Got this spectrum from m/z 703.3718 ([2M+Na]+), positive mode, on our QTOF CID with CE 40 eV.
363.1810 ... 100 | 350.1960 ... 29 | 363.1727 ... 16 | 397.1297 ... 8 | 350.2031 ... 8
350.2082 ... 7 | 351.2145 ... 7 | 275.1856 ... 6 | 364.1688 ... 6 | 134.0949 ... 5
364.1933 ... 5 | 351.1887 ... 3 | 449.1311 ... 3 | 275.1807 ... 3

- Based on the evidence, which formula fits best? C19H24N4O2
- Can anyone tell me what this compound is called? N2,N2,6-trimethyl-N5-[3-(3-methylpyridin-2-yl)propyl]pyridine-2,5-dicarboxamide
- Structure, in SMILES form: Cc1cccnc1CCCNC(=O)c1ccc(C(=O)N(C)C)nc1C
